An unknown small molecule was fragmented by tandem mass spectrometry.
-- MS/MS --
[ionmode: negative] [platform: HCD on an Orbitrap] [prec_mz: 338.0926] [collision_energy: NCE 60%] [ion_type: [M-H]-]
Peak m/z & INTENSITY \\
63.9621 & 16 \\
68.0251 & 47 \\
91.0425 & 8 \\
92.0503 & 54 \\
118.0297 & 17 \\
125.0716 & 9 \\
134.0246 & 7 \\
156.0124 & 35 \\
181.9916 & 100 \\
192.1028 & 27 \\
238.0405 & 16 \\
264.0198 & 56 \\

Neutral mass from [M-H]-: 338.0926 + 1.0073 = 339.0999 Da.
Q: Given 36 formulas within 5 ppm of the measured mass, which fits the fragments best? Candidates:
C11H19F2N5OS2 -0.1 ppm, 87%
C13H17N5O4S -0.7 ppm, 100%
C12H15FN7O2P -3.0 ppm, 82%
C10H18FN5O5S -4.1 ppm, 82%
Only C13H17N5O4S explains m/z 63.9621, assigning it to O2S-; C11H19F2N5OS2 does not.
Highest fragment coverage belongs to C13H17N5O4S, which deviates by -0.7 ppm and has RDBE 8.
Subformula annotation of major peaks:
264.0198 C9H6N5O3S-, loss of C4H10O
238.0405 C8H8N5O2S-, loss of C5H8O2
192.1028 C11H14NO2-, loss of C2H2N4O2S
181.9916 C7H4NO3S-, loss of C6H12N4O
156.0124 C6H6NO2S-, loss of C7H10N4O2
118.0297 C7H4NO-, loss of C6H12N4O3S
92.0503 C6H6N-, loss of C7H10N4O4S
68.0251 C2H2N3-, loss of C11H14N2O4S
63.9621 O2S-, loss of C13H16N5O2
Proposed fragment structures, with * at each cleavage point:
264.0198 *C(=O)Nc1ccc(S(=O)(=O)Nn2cnnc2)cc1
238.0405 *Nc1ccc(S(=O)(=O)Nn2cnnc2)cc1
192.1028 *c1ccc(NC(=O)OCCCC)cc1
181.9916 *C(=O)Nc1ccc(S(*)(=O)=O)cc1
Formula C13H17N5O4S - structure O=S(=O)(Nn1cnnc1)c1ccc(NC(=O)OCCCC)cc1.
